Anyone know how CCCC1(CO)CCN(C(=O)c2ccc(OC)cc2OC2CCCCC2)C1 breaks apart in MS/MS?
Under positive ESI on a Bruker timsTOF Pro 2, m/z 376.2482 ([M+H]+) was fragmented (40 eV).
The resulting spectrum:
294.1709 94
151.0393 999
144.1389 681
126.1283 118
